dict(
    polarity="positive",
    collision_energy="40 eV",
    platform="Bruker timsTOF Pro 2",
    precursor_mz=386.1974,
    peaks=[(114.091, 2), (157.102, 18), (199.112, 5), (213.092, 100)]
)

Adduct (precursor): [M+H]+
Exercise: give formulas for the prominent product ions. 213.092 C14H13O2+; 157.102 C12H13+
Neutral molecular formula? C22H27NO5
What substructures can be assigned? carboxylic acid; amide; benzene ring; furan
Connectivity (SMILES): CC(C)c1cccc(-c2ccc(C(=O)N(CCC(=O)O)C3CCOCC3)o2)c1
